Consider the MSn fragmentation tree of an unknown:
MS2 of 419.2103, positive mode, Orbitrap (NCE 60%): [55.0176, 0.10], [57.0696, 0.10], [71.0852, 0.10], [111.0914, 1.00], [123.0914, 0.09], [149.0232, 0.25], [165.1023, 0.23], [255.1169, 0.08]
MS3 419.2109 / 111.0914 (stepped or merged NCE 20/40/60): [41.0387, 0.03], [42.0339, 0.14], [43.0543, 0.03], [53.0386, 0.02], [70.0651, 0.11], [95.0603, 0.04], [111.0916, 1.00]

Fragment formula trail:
C21H31N4O3S+, minus C15H20N2O3S gives C6H11N2+
1. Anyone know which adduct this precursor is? [M+H]+
2. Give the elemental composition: C21H30N4O3S
3. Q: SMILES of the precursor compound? O=C(CCn1nc(C)c(C)c1C)N1CCN(S(=O)(=O)c2ccc(C)c(C)c2)CC1
